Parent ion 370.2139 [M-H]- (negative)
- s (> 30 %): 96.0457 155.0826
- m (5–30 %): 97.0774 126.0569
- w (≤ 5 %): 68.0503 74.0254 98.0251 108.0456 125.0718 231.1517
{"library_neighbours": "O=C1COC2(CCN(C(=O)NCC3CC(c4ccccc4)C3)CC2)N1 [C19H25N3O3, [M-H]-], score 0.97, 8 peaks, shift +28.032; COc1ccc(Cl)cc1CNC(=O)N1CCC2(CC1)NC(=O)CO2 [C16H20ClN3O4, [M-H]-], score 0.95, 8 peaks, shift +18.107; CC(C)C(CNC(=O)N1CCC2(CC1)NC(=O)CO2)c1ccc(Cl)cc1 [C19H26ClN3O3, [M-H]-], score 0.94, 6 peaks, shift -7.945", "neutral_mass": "371.2209", "formula": "C21H29N3O3", "precursor_ion": "C21H28N3O3-", "fragments": "155.0826 C7H11N2O2-; 126.0569 C6H8NO2-; 125.0718 C6H9N2O-; 97.0774 C5H9N2-; 96.0457 C5H6NO-", "smiles": "O=C1COC2(CCN(C(=O)NCC3(Cc4ccccc4)CCCC3)CC2)N1", "instrument": "Bruker timsTOF Pro 2", "collision_energy": "40 eV", "ccs": "192.8"}
